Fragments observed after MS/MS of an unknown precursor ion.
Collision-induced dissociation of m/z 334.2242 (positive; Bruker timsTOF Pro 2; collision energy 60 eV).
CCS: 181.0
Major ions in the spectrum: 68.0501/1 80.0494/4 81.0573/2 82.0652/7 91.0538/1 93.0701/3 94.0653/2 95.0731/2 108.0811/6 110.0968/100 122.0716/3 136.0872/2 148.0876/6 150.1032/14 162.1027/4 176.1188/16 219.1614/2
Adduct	[M+H]+
Formula	C17H27N5O2
Smiles	CC(C(=O)N1CCOCC1)N1CCC(c2nnc3n2CCC3)CC1
